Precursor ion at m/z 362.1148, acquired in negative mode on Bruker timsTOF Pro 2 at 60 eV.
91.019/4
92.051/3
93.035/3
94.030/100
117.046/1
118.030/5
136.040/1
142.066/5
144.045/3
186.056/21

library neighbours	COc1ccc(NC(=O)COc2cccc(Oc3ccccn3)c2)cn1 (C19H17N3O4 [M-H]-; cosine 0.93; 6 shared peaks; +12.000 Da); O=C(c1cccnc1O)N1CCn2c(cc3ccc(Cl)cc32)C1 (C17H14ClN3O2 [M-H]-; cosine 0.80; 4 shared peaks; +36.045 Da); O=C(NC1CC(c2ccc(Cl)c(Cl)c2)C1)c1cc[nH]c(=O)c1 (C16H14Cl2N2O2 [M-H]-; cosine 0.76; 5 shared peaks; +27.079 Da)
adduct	[M-H]-
formula	C20H17N3O4
precursor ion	C20H16N3O4-
smiles	NC(=O)c1ccc(NC(=O)COc2cccc(Oc3ccccn3)c2)cc1
